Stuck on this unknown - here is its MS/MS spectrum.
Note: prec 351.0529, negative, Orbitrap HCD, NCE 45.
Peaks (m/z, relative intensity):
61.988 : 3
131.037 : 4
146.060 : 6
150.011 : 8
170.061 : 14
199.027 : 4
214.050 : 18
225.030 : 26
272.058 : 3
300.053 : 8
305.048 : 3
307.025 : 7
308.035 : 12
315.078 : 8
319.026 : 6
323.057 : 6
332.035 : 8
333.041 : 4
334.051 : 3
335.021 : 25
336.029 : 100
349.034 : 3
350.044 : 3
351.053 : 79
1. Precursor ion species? [M-H]-
2. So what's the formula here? C19H13ClN2O3
3. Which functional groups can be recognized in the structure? ketone, phenol, aniline nitrogen, benzene ring, indole, aryl chloride
4. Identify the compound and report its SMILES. c1(Cl)ccc(NC2=CC(=O)c3c(c4cc(O)ccc4n3C)C2=O)cc1
5. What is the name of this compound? Antifungal agent 1
